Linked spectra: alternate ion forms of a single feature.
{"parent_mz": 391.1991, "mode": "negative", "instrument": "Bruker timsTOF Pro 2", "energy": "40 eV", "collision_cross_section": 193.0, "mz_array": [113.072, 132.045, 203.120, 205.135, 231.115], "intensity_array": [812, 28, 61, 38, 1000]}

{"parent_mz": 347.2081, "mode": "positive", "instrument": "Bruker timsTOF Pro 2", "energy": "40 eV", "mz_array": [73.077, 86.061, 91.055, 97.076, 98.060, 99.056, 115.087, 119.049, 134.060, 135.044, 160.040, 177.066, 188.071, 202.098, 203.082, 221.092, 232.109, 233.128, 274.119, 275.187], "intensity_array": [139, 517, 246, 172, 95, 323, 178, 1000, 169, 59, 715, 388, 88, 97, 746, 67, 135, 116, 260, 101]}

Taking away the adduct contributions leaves 346.2009 from 391.1991 as [M+HCOO]-; 346.2008 from 347.2081 as [M+H]+.
Q: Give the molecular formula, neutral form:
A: C18H26N4O3
Q: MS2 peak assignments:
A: from the [M+H]+ precursor, 203.082 C11H11N2O2+; 177.066 C9H9N2O2+; 160.040 C9H6NO2+; 119.049 C8H7O+; 86.061 C4H8NO+
Q: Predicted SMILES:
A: c1ccc(CNC(=O)N2CCNC(=O)CC2)cc1C(=O)NC(C)CC
Q: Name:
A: N-({3-[(butan-2-yl)carbamoyl]phenyl}methyl)-5-oxo-1,4-diazepane-1-carboxamide
